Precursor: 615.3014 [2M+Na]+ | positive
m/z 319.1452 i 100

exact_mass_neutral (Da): 296.1558. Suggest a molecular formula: C15H24N2O2S. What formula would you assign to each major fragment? 319.1452 C15H24N2NaO2S+. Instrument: Bruker timsTOF Pro 2. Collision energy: 20 eV. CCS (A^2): 246.0.
